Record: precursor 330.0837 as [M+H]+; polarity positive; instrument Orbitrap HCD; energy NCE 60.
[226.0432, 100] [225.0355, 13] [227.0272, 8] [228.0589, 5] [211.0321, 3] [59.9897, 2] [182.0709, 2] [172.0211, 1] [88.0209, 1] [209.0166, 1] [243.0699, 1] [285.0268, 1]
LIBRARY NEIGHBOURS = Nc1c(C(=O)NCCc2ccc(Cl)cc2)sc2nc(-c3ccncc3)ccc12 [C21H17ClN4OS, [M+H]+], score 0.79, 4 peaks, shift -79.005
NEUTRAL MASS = 329.0769
FORMULA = C15H15N5S2
SMILES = s1cc(-c2ccccc2)c2c(NNC(=S)NCC)ncnc12
